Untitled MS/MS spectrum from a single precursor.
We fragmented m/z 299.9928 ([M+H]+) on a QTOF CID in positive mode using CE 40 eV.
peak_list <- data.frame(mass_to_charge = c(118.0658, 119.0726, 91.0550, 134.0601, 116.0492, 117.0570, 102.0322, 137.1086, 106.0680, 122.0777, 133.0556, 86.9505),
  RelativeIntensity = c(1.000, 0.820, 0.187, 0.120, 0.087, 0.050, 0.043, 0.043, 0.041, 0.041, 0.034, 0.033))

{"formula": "C12H10ClNO2S2", "smiles": "O=S(=O)(c1ccc(Cl)s1)N1CCc2ccccc21"}
